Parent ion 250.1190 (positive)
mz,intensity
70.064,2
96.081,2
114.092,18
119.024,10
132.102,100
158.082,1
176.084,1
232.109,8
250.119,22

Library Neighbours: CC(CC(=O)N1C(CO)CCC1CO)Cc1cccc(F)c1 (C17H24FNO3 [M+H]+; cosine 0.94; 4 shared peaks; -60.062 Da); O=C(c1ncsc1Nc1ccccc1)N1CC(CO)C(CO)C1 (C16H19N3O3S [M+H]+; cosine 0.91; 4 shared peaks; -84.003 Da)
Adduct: [M+H]+
Formula: C12H15N3O3
Fragments: 232.109 C12H14N3O2+; 132.102 C6H14NO2+; 119.024 C6H3N2O+; 114.092 C6H12NO+
Rdbe: 7
Smiles: CC1CN(C(=O)c2cc(C#N)c[nH]2)CC(CO)O1
Instrument: Bruker timsTOF Pro 2
Collision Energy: 20 eV
Ccs: 159.5
